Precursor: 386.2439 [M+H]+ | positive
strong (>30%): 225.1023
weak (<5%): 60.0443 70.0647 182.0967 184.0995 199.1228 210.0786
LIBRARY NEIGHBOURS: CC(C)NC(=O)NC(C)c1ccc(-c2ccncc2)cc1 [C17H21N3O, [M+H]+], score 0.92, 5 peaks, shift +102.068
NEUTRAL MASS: 385.2365
FORMULA: C22H31N3O3
SMILES: CC(NC(=O)NC(CO)CC(O)C(C)(C)C)c1ccc(-c2ccncc2)cc1
INSTRUMENT: Orbitrap ID-X
COLLISION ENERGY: 45% (normalized)
